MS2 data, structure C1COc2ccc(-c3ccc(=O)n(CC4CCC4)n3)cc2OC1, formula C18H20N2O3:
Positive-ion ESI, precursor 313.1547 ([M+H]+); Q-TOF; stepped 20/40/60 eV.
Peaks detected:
77.039	3
107.013	4
124.040	3
131.059	6
147.056	9
159.056	7
160.053	3
165.079	4
175.051	4
176.060	5
187.050	5
189.066	3
204.054	9
217.061	6
245.093	100
313.155	60
